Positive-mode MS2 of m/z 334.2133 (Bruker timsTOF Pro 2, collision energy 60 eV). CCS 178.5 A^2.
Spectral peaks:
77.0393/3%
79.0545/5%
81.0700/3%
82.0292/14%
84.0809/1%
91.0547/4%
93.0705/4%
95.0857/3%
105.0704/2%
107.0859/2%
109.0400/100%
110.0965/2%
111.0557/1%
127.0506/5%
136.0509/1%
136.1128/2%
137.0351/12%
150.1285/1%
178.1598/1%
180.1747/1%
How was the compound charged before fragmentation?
[M+H]+
Proposed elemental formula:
C18H27N3O3
Compound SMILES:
COc1cnc(C(=O)N2CCCCC2C2CC(C)CCC2O)nc1
